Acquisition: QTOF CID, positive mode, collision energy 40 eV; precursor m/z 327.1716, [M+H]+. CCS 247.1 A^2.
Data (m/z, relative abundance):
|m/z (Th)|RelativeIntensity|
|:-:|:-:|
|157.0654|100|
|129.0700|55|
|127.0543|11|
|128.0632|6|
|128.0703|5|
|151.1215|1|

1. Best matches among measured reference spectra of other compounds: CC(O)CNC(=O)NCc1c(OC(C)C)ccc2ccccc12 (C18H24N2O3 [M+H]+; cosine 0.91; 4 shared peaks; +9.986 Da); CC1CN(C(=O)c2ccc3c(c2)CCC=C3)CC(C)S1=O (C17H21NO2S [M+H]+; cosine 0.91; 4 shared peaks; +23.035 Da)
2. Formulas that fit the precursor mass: C11H27ClN6OS (-3.8 ppm), C19H22N2O3 (+3.9 ppm), C15H28ClFO4 (-5.2 ppm); 39 CHNOPSFCl formulas within 10 ppm
3. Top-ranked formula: C19H22N2O3
4. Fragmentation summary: 157.0654 C11H9O+; 129.0700 C10H9+; 127.0543 C10H7+
5. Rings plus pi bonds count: 10
6. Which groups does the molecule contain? amide, benzene ring, pyrrolidine, furan
7. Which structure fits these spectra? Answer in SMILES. c1(C(NC(=O)C2CCN(C(=O)CC)C2)c2ccccc2)ccco1
8. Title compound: N-[(furan-2-yl)(phenyl)methyl]-1-propanoylpyrrolidine-3-carboxamide
